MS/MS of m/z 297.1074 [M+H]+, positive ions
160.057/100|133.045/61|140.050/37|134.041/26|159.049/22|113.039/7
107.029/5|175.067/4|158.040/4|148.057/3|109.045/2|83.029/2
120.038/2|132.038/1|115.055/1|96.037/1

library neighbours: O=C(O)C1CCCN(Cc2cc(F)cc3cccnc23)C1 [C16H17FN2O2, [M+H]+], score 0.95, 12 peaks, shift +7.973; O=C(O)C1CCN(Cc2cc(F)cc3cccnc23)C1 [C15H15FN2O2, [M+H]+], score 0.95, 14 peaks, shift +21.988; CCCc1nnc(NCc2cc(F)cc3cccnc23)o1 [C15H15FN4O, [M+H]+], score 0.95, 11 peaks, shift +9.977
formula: C14H17FN2O2S
fragments: 175.067 C10H8FN2+, 160.057 C10H7FN+, 113.039 C9H5+
diagnostic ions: 109.045 = fluorobenzyl
smiles: CCCS(=O)(=O)N(C)Cc1cc(F)cc2cccnc12
instrument: Bruker timsTOF Pro 2
collision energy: 60 eV
ccs: 160.9
